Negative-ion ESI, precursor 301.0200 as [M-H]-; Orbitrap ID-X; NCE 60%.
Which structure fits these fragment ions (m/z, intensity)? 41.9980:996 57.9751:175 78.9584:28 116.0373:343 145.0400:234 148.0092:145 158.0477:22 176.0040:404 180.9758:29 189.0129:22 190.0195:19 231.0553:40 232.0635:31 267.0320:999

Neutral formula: C15H11ClN2OS. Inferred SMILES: O=c1nc(SCc2cccc(Cl)c2)[nH]c2ccccc12.
